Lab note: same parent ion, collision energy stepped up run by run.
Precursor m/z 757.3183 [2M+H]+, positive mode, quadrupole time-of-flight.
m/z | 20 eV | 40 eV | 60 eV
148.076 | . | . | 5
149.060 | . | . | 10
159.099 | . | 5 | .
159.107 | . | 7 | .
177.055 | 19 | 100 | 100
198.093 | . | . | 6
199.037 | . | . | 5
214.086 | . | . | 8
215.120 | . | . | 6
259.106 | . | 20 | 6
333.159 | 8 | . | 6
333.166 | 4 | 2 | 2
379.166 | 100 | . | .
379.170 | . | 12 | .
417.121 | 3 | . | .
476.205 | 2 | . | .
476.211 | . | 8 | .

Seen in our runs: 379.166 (C22H23N2O4+) tops the low-energy scan, 177.055 (C10H9O3+) tops the high-energy scan.
{"fragments": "379.166 C22H23N2O4+, 259.106 C14H15N2O3+, 177.055 C10H9O3+, 149.060 C9H9O2+", "formula": "C22H22N2O4", "smiles": "CCc1cccc2c(CC(=O)NC(C(=O)O)c3ccc4c(c3)CCO4)c[nH]c12", "name": "2-(2,3-dihydro-1-benzofuran-5-yl)-2-[2-(7-ethyl-1H-indol-3-yl)acetamido]acetic acid"}
